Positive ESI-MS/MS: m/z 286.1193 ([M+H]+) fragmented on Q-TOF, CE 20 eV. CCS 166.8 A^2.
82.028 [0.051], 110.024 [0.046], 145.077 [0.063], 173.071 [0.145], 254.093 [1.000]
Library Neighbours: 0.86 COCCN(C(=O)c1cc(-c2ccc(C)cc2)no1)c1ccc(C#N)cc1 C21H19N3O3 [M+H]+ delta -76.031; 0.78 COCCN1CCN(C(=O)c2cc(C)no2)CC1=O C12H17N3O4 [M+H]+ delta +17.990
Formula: C15H15N3O3
Fragments: 254.093 C14H12N3O2+; 173.071 C10H9N2O+; 145.077 C9H9N2+
Neutral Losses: CH4O (methanol) to 254.093
Groups: amide, methoxy, nitrile, benzene ring
Name: N-(4-cyanophenyl)-N-(2-methoxyethyl)-3-methyl-1,2-oxazole-5-carboxamide
Smiles: COCCN(C(=O)c1cc(C)no1)c1ccc(C#N)cc1
